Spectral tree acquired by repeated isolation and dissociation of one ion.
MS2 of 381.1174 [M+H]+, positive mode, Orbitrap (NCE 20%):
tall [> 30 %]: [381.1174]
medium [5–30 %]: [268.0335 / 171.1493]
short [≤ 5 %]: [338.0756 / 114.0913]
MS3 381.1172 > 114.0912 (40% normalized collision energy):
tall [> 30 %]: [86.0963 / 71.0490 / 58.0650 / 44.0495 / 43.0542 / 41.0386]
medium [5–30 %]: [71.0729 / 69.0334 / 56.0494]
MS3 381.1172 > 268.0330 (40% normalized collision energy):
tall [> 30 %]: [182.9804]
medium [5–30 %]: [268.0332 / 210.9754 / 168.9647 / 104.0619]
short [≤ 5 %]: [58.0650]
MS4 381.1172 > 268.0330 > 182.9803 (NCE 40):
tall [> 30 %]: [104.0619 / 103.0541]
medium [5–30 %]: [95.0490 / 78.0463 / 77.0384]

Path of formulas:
C18H26BrN2O2+ -(C12H14BrNO)-> C6H12NO+
C18H26BrN2O2+ -(C6H11NO)-> C12H15BrNO+ -(C4H7NO)-> C8H8Br+
Deduce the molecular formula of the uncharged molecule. C18H25BrN2O2
Annotation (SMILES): C(Cc1ccccc1Br)C(=O)N1CCCN(C2CCOC2)CC1
